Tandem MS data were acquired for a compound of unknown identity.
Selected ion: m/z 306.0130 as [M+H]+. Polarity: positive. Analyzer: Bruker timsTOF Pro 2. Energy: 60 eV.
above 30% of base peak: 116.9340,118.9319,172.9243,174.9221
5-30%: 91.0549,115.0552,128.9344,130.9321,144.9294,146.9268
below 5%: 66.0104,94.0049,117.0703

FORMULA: C14H12BrNO2
NAME: 3-bromo-N-(1-phenylcyclopropyl)furan-2-carboxamide
SMILES: O=C(NC1(c2ccccc2)CC1)c1occc1Br
